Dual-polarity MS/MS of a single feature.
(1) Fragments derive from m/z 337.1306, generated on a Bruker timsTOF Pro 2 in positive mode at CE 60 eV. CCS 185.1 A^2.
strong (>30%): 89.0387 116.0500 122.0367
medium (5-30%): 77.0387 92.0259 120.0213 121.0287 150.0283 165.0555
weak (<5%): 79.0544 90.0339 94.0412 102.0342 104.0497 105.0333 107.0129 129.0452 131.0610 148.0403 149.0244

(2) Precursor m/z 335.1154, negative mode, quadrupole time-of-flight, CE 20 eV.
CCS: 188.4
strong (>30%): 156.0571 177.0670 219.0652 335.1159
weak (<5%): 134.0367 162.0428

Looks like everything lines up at 336.1233 from 337.1306 as [M+H]+, 336.1227 from 335.1154 as [M-H]- neutral.
Question: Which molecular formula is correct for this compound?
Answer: C18H16N4O3
Question: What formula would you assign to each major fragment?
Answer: from the [M-H]- precursor, 177.0670 C9H9N2O2-; 162.0428 C8H6N2O2-; 156.0571 C9H6N3-
Question: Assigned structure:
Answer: COc1cccc(-c2nnc(NCc3cccc(C#N)c3)o2)c1OC
